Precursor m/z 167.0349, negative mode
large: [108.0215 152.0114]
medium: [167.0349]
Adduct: [M-H]-
Formula: C8H8O4
Neutral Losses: CH3 (a methyl radical) to 152.0114
Np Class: Shikimates and Phenylpropanoids; Phenolic acids (C6-C1)
Groups: carboxylic acid; phenol; methoxy; benzene ring
Name: 5-Methoxysalicylic acid
Smiles: O=C(O)c1cc(OC)ccc1O
Instrument: Orbitrap ID-X, MSn scans merged into one pseudo-MS2
Collision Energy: stepped or merged NCE 20/30/40/60
